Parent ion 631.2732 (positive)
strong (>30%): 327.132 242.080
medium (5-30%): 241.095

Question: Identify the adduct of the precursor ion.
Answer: [2M+Na]+
Question: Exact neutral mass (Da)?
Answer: 304.1423
Question: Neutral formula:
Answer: C16H20N2O4
Question: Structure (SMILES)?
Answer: CC(C)(NC(=O)Cc1ccc(N2CCCC2=O)cc1)C(=O)O
Question: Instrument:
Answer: Bruker timsTOF Pro 2
Question: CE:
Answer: 20/40/60 eV combined
Question: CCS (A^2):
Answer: 228.0
